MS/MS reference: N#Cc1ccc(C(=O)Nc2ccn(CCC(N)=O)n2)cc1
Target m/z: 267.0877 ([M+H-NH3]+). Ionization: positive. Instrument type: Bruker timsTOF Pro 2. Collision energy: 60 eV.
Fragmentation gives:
**major, over 30%** 102.0341
**moderate, 5 to 30%** 89.0401, 130.0295, 130.0388, 195.0702
**minor, up to 5%** 75.0229, 76.0168, 153.0469
